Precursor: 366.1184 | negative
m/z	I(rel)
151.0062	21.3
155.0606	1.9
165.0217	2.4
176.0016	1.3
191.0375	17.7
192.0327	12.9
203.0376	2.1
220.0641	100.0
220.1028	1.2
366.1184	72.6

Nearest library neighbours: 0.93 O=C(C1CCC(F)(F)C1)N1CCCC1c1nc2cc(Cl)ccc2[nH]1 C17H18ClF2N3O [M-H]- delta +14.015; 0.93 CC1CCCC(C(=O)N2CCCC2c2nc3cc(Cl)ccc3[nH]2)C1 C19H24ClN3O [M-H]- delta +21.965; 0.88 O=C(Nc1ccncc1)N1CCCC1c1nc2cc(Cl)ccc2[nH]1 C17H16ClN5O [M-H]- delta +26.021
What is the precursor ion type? [M-H]-
So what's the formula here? C18H20ClF2N3O
Major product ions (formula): 220.0641 C11H11ClN3-; 192.0327 C9H7ClN3-; 191.0375 C10H8ClN2-; 151.0062 C7H4ClN2-
2D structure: O=C(C1CCC(F)(F)CC1)N1CCCC1c1nc2ccc(Cl)cc2[nH]1
Instrument: Orbitrap ID-X
CE: merged NCE 20/45/60
